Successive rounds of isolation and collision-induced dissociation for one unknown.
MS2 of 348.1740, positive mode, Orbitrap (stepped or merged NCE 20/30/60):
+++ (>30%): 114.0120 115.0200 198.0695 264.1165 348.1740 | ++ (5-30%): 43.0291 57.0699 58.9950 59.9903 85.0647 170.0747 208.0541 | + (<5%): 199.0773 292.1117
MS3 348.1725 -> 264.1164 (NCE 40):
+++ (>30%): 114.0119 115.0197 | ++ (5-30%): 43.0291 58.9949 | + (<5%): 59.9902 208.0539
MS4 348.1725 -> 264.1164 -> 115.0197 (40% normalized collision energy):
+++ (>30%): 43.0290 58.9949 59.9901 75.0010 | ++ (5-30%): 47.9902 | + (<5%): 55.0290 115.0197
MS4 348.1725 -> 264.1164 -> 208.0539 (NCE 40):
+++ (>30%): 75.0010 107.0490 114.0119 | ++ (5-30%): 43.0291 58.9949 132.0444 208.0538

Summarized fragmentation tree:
C18H26N3O2S+ -(C5H8O)-> C13H18N3OS+ -(C10H13O)-> C3H5N3S+
C18H26N3O2S+ -(C5H8O)-> C13H18N3OS+ -(C4H8)-> C9H10N3OS+
adduct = [M+H]+
formula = C18H25N3O2S
smiles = CCCCC(=O)Nc1nnc(COc2ccc(C(C)(C)C)cc2)s1
